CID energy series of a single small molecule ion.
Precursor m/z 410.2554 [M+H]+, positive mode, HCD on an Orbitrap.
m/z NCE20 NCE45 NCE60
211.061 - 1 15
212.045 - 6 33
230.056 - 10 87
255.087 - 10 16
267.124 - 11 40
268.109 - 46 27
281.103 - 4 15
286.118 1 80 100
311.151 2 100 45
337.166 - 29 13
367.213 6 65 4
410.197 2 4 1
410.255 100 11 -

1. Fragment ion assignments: 367.213 C21H27N4O2+, 337.166 C19H21N4O2+, 311.151 C17H19N4O2+, 281.103 C15H13N4O2+, 268.109 C15H14N3O2+, 267.124 C15H15N4O+, 255.087 C13H11N4O2+, 212.045 C11H6N3O2+
2. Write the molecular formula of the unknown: C23H31N5O2
3. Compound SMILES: c1ccc2c(c1)n(CC(C)C)c(=O)c1cc(C(=O)N3CCN(CC(C)C)CC3)nn12
4. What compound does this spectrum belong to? 5-(2-METHYLPROPYL)-2-[4-(2-METHYLPROPYL)PIPERAZINE-1-CARBONYL]-4H,5H-PYRAZOLO[1,5-A]QUINOXALIN-4-ONE
